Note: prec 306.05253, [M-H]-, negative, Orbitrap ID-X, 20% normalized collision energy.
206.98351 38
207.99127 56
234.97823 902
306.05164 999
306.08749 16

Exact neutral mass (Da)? 307.0602
Anyone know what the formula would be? C11H12F3N3O2S
Can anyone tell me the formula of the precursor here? C11H11F3N3O2S-
Annotation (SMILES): C1CCN(C(=O)CSc2nc(=O)cc(C(F)(F)F)[nH]2)C1
